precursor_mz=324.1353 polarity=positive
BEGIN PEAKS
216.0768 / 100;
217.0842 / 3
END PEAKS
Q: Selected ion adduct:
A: [M+H]+
Q: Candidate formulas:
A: C12H22ClF4NO2 (+1.6 ppm), C11H22F4NO3P (+2.1 ppm), C18H17N3O3 (+3.2 ppm), C10H21F4N3O2S (-3.2 ppm), C10H18F5N3O3 (+3.7 ppm); 21 CHNOPSFCl formulas within 5 ppm
Q: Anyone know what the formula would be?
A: C18H17N3O3
Q: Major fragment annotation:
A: 217.0842 C11H11N3O2+, 216.0768 C11H10N3O2+
Q: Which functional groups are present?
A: nitrile; benzene ring; furan
Q: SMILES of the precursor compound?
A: Cc1ccccc1OCc1ccc(-c2nc(C#N)c(N(C)C)o2)o1
Q: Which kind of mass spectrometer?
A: Orbitrap ID-X
Q: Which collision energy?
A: NCE 15%
